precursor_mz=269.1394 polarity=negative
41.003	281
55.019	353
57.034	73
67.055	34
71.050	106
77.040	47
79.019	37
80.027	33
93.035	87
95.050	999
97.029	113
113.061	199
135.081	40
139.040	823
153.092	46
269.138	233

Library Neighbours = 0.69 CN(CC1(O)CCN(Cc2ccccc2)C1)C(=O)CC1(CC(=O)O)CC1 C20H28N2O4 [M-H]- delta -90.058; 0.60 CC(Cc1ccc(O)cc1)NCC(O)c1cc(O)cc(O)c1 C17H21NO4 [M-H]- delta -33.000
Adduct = [M-H]-
Neutral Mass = 270.1467
Candidate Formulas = C14H22O5 (-0.2 ppm), C10H18F4N4 (-0.3 ppm), C7H22N6O3S (-2.7 ppm), C8H23N4O4P (+3.6 ppm); 10 CHNOPSFCl formulas within 5 ppm
Formula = C14H22O5
Fragments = 139.040 C7H7O3-; 113.061 C6H9O2-; 97.029 C5H5O2-; 95.050 C6H7O-; 93.035 C6H5O-; 71.050 C4H7O-; 55.019 C3H3O-; 41.003 C2HO-
Class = Pyrans / Pyranones and derivatives
Smiles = o1c(CC(O)C(C)C(O)C(C)C)cc(O)c(C)c1=O
Instrument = Orbitrap ID-X, MSn scans merged into one pseudo-MS2
Collision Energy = merged NCE 20/30/40/60
